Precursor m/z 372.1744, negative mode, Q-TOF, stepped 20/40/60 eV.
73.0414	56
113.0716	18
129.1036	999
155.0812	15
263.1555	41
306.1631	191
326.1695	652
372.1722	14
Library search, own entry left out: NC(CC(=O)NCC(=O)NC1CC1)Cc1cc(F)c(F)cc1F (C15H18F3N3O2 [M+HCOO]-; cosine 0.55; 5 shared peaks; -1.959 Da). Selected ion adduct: [M+HCOO]-. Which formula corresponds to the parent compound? C16H23F2N3O2. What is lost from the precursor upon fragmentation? CH2O2 (formic acid from the adduct) to 326.1695. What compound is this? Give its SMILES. CCC(NC(=O)NCC(=O)NC(C)(C)C)c1cc(F)ccc1F.
